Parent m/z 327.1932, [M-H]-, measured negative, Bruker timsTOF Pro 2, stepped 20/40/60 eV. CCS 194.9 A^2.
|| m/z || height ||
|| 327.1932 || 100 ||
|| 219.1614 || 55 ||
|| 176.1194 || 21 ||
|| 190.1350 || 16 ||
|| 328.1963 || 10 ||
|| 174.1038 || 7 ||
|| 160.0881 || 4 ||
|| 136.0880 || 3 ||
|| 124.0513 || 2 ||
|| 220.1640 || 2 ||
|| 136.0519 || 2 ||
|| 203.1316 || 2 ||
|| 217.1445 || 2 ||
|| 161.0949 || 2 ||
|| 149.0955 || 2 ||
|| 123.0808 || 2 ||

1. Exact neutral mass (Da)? 328.2012
2. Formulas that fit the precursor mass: C17H24N6O (-2.1 ppm), C9H26ClFN10 (-3.0 ppm), C16H28F4O2 (-6.3 ppm), C19H30F2S (-9.6 ppm); 25 CHNOPSFCl formulas within 10 ppm
3. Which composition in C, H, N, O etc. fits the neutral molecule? C17H24N6O
4. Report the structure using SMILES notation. Cc1cc(C(=O)N2CC(c3nc(C(C)C)n[nH]3)C(C3CC3)C2)[nH]n1
5. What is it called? 5-[(3R,4R)-4-cyclopropyl-1-(3-methyl-1H-pyrazole-5-carbonyl)pyrrolidin-3-yl]-3-(propan-2-yl)-1H-1,2,4-triazole
